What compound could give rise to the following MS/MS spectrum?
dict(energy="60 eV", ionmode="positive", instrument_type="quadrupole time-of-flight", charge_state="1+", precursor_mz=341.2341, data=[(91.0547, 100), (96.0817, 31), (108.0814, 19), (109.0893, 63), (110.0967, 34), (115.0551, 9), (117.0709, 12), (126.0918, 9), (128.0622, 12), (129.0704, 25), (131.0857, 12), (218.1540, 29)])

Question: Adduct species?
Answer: [M+H]+
Question: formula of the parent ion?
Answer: C20H29N4O+
Question: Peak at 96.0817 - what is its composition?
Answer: C6H10N+
Question: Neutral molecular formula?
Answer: C20H28N4O
Question: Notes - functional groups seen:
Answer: alcohol, tertiary amine, benzene ring, piperidine
Question: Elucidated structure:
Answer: OCC1(Cc2ccccc2)CCN(Cc2nnc3n2CCCC3)CC1
